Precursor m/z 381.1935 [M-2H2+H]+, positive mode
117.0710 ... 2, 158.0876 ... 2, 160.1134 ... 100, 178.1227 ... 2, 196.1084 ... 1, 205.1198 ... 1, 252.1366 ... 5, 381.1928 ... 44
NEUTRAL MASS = 384.2161
CANDIDATE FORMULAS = C21H28N4O3 (+3.6 ppm), C21H36O2S2 (+4.8 ppm), C18H38ClO4P (-5.5 ppm), C16H28F4N4O2 (+7.0 ppm); 57 CHNOPSFCl formulas within 10 ppm
FORMULA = C21H28N4O3
FRAGMENTS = 160.1134 C11H14N+
RDBE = 10
SMILES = c1cccc2c1CN(C(C)C(=O)N1CCC(C3(C)NC(=O)NC3=O)CC1)CC2
INSTRUMENT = Bruker timsTOF Pro 2
COLLISION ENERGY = 20 eV
CCS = 192.7
